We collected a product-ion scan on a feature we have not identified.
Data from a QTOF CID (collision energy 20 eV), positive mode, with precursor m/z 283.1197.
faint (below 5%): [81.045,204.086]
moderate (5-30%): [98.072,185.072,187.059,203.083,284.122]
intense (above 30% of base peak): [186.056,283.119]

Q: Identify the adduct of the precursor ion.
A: [M+H]+
Q: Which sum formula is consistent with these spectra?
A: C15H14N4O2
Q: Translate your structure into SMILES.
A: Cc1c(C(=O)NCc2ncc[nH]2)c(O)nc2ccccc12
